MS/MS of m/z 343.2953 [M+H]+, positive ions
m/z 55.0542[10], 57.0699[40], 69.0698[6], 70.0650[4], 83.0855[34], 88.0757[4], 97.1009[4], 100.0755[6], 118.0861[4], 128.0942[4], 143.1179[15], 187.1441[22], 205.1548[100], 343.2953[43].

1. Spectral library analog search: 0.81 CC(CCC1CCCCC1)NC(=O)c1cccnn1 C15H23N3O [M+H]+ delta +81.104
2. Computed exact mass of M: 342.2882
3. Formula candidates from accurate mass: C19H38N2O3 (-0.6 ppm)
4. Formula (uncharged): C19H38N2O3
5. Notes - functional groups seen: alcohol; tertiary amine; piperazine
6. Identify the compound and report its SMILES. CC(C)(C)C1CCC(OCC(O)CN2CCN(CCO)CC2)CC1
7. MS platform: Orbitrap ID-X
8. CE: 45% (normalized)
